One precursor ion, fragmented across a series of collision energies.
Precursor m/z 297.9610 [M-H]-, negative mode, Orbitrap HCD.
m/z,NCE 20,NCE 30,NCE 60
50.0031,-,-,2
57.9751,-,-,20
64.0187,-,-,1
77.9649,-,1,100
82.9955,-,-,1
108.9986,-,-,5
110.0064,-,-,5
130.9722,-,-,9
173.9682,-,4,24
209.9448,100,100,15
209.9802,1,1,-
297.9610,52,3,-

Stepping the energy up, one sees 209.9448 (C5H5ClNO2S2-) lose its lead to 77.9649 (NO2S-).
Main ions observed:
209.9448 C5H5ClNO2S2-, 173.9682 C5H4NO2S2-, 77.9649 NO2S-, 57.9751 CNS-
What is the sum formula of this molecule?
C8H10ClNO5S2
SMILES:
Cc1cc(S(=O)(=O)NCC(O)C(=O)O)sc1Cl
